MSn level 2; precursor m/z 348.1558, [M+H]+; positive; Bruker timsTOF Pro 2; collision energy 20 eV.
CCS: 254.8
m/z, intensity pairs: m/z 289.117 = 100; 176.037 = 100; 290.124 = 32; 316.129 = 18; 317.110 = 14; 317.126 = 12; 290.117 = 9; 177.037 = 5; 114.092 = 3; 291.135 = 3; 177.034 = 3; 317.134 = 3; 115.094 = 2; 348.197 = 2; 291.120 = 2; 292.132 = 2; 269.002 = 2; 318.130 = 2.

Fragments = 317.126 C17H19NO5+; 316.129 C16H18N3O4+; 291.135 C15H19N2O4+; 289.117 C15H17N2O4+; 114.092 C6H12NO+
Formula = C17H21N3O5
Rdbe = 9
Groups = amide; lactam; methoxy; benzene ring; pyrrolidine
Smiles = C1CN(C(=O)c2ccc3c(c2)OCC(=O)N3)C(COC)(C(=O)NC)C1
